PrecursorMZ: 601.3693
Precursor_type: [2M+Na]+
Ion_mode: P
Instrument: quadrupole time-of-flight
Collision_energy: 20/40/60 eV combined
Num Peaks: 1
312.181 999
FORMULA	C15H23N5O
